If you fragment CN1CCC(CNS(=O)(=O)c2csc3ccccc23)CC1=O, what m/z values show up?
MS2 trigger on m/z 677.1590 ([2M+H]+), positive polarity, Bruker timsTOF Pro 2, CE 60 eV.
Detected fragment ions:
68.051: 2, 82.065: 3, 112.076: 2, 125.108: 9, 126.091: 13, 133.012: 16, 144.104: 3, 149.006: 15, 196.974: 100, 205.062: 3,
205.066: 8
Ion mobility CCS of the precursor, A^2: 245.4
